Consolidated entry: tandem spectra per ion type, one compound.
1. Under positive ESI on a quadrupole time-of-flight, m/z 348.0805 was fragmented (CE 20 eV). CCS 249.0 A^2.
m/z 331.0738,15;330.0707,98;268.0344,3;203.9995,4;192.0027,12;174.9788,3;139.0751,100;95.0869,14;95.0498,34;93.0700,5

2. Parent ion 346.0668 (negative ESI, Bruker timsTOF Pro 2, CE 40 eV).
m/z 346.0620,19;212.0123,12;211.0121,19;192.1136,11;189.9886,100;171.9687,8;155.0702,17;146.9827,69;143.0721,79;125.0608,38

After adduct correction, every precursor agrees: 347.0732 from 348.0805 as [M+H]+; 347.0741 from 346.0668 as [M-H]-.
1. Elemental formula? C15H16ClF2NO4
2. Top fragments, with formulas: from the [M+H]+ precursor, 330.0707 C15H15ClF2NO3+, 192.0027 C7H5ClF2NO+, 139.0751 C8H11O2+, 95.0869 C7H11+, 93.0700 C7H9+
3. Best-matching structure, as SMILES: O=C(NCC(C(=O)O)C1CCOCC1)c1cc(F)c(F)cc1Cl
